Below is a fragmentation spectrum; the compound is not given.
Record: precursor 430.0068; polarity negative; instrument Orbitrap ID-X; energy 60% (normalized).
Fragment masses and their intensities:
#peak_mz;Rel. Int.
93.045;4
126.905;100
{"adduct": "[M-H]-", "formula": "C15H15FIN3O3", "smiles": "O=C(NCC(O)CO)c1ccncc1Nc1ccc(I)cc1F", "name": "Pimasertib"}
